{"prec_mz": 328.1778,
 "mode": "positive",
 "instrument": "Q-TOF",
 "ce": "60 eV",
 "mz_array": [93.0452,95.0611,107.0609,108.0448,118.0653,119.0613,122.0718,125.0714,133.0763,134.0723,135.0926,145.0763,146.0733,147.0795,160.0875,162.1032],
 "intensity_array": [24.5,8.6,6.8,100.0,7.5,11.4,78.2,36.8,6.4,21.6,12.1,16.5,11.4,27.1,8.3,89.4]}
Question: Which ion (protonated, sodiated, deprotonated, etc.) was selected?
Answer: [M+H]+
Question: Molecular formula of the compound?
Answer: C17H21N5O2
Question: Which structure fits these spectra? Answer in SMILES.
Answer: CC(=O)NCc1cc(OC2CCN(c3cc(C)ncn3)C2)ccn1
Question: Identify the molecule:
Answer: N-[(4-{[1-(6-methylpyrimidin-4-yl)pyrrolidin-3-yl]oxy}pyridin-2-yl)methyl]acetamide
